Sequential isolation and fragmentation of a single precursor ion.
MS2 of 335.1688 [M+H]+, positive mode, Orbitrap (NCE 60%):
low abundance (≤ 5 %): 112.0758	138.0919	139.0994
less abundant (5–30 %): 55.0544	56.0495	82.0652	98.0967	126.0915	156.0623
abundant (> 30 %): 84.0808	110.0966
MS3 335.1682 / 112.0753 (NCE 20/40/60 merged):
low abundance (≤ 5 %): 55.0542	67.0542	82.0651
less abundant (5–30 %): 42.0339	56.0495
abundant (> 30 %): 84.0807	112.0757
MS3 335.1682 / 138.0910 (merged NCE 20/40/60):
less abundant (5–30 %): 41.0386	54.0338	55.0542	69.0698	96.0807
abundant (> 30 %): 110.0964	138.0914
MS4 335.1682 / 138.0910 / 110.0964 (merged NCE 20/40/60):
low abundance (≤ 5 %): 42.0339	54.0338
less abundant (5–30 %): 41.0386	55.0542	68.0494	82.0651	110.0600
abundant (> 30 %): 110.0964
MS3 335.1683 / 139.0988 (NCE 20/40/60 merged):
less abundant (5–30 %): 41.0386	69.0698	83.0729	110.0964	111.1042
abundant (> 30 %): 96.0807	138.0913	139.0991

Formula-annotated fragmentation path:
C17H21F2N4O+, minus C11H11F2N3 gives C6H10NO+
C17H21F2N4O+, minus C9H9F2N3 gives C8H12NO+, minus CO gives C7H12N+
{"formula": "C17H20F2N4O", "smiles": "CC(C(=O)Nc1ccc(F)c(F)c1)N1CCCC(n2cccn2)C1"}
